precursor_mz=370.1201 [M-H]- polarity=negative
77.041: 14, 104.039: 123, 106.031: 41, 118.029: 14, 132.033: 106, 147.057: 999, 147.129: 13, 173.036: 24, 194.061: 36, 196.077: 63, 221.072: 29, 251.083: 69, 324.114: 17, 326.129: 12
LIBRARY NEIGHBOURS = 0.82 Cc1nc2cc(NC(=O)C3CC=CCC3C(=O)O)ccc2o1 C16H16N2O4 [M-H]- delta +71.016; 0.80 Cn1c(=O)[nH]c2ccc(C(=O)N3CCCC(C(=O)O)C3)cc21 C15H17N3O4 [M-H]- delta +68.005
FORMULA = C22H17N3O3
FRAGMENTS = 251.083 C15H11N2O2-, 196.077 C13H10NO-, 194.061 C13H8NO-, 147.057 C8H7N2O-, 132.033 C7H4N2O-, 104.039 C6H4N2-
GROUPS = amide; benzene ring
SMILES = Cc1nc2cc(NC(=O)c3ccccc3NC(=O)c3ccccc3)ccc2o1
NAME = 2-benzamido-N-(2-methyl-1,3-benzoxazol-5-yl)benzamide
INSTRUMENT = Bruker timsTOF Pro 2
COLLISION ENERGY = 40 eV
CCS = 190.5
